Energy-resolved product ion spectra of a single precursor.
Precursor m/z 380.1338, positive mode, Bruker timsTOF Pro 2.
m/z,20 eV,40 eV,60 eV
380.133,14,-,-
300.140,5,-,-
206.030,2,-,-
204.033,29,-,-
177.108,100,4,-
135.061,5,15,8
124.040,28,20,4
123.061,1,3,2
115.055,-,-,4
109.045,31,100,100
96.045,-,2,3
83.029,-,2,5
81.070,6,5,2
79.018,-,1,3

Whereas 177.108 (C12H14F+) is the most intense fragment under gentle conditions, 109.045 (C7H6F+) prevails under harsh ones.
So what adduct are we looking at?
[M+H]+
Q: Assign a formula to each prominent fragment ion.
204.033 C7H10NO4S+; 177.108 C12H14F+; 135.061 C9H8F+; 124.040 C6H6NO2+; 109.045 C7H6F+
From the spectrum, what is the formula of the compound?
C19H22FNO4S
Propose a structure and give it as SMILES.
CS(=O)(=O)Cc1ccc(C(=O)NC(c2ccccc2F)C2CCCC2)o1
